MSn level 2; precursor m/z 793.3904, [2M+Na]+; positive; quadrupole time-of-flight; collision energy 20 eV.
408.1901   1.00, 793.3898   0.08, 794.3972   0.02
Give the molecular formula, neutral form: C21H27N3O4. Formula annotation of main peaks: 408.1901 C21H27N3NaO4+. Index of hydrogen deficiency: 10.
